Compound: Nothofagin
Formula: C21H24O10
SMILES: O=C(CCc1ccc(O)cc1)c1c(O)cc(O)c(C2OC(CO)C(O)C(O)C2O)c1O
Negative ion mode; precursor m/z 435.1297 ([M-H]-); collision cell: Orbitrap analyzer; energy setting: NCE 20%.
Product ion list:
WEAK (<5%):
273.076 [C15H13O5-] / 435.129 [C21H23O10-]
MEDIUM (5-30%):
345.097 [C18H17O7-]
STRONG (>30%):
315.086 [C17H15O6-]
